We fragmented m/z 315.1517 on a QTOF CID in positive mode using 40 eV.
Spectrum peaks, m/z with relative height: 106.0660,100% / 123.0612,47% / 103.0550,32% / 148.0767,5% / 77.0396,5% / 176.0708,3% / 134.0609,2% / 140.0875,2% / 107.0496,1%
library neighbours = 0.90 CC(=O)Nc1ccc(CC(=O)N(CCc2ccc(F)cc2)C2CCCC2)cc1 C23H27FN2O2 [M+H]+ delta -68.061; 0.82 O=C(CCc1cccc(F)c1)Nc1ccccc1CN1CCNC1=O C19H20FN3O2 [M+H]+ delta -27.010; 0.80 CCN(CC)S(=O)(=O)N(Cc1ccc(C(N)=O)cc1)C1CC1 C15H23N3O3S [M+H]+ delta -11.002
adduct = [M+H]+
candidate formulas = C8H20F2N8OS (-1.5 ppm), C18H19FN2O2 (+4.4 ppm), C11H16F2N8O (+9.3 ppm); 39 CHNOPSFCl formulas within 10 ppm
formula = C18H19FN2O2
smiles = CC(=O)Nc1ccc(CC(=O)NCCc2cccc(F)c2)cc1
